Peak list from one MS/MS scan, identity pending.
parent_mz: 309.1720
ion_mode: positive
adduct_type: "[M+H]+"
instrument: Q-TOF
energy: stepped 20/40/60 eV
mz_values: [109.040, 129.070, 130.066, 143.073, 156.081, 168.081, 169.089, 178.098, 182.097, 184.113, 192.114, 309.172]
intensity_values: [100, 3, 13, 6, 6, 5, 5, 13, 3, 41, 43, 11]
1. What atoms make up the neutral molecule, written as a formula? C18H20N4O
2. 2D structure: Cn1nccc1C(=O)N1CCCCC1c1cc2ccccc2[nH]1
